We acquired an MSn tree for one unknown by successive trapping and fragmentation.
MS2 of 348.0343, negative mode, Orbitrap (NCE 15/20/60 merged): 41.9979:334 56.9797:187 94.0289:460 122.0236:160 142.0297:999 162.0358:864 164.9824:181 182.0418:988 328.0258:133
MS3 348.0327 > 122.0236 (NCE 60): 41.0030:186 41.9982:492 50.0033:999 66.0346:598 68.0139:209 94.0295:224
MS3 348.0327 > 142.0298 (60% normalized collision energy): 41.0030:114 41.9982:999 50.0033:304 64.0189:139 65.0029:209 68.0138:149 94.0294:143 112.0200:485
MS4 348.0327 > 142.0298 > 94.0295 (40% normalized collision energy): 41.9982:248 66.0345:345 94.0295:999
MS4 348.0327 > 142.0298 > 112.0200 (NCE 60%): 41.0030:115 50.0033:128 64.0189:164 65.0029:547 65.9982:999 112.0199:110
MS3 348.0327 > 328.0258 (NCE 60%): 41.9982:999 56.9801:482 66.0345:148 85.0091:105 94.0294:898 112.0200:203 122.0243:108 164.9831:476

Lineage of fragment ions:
C14H13F3NO2S2- -(FH)-> C14H12F2NO2S2-
ADDUCT	[M-H]-
FORMULA	C14H14F3NO2S2
SMILES	O=C(CCC(F)(F)F)NCC(O)c1ccc(-c2ccsc2)s1
